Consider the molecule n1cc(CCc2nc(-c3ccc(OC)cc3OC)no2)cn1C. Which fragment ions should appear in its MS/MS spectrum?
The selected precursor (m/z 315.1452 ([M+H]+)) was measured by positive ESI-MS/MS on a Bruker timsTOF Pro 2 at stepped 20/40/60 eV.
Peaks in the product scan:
m_z = np.array([95.0613, 109.0770, 137.0715, 138.0700, 179.0821, 315.1457])
h = np.array([1000, 43, 231, 38, 135, 123])
ion = ["C5H7N2+", "C6H9N2+", "", "C8H10O2+", "C9H11N2O2+", "C16H19N4O3+"]
